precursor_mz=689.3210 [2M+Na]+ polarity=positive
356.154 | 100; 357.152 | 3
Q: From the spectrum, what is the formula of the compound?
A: C18H21F2N3O
Q: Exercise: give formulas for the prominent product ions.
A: 356.154 C18H21F2N3NaO+
Q: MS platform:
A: Bruker timsTOF Pro 2
Q: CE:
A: 40 eV
Q: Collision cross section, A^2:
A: 251.1
